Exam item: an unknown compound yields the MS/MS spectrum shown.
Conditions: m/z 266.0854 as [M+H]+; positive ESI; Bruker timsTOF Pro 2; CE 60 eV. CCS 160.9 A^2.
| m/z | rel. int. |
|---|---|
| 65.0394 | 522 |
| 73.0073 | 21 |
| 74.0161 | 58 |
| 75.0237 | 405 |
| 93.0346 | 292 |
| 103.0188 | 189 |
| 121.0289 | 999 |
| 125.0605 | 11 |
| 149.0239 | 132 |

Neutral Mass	265.0773
Precursor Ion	C13H16NO3S+
Formula	C13H15NO3S
Rdbe	7
Smiles	c1ccc(C(=O)N2CCCSCC2)cc1C(=O)O
Name	3-(1,4-thiazepane-4-carbonyl)benzoic acid
